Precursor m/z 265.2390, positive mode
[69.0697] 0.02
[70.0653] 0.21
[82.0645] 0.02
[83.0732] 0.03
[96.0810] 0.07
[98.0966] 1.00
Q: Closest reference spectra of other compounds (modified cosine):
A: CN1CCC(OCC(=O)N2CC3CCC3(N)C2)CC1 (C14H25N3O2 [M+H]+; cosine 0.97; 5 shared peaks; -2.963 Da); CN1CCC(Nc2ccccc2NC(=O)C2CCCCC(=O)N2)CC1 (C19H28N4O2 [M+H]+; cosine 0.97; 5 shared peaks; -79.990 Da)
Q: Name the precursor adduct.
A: [M+H]+
Q: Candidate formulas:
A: C15H28N4 (+1.2 ppm), C12H29FN4O (-3.1 ppm)
Q: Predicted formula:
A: C15H28N4
Q: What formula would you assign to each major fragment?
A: 98.0966 C6H12N+; 96.0810 C6H10N+; 70.0653 C4H8N+
Q: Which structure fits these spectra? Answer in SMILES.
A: CCc1c(NC2CCN(C)CC2)cnn1CC(C)C
Q: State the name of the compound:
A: N-[5-ethyl-1-(2-methylpropyl)-1H-pyrazol-4-yl]-1-methylpiperidin-4-amine
Q: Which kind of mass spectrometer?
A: Bruker timsTOF Pro 2
Q: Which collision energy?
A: 40 eV
Q: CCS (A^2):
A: 168.9
